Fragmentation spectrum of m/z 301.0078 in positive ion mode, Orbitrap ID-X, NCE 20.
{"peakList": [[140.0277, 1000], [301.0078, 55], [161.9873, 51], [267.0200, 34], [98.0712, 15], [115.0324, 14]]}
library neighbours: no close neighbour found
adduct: [M+H]+
formula: C11H10Cl2N4S
precursor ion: C11H11Cl2N4S+
neutral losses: H2S (hydrogen sulfide) to 267.0200
groups: aniline nitrogen, benzene ring, pyrazole, aryl chloride
smiles: Cc1cc2n(n1)SC(Nc1cc(Cl)ccc1Cl)N2
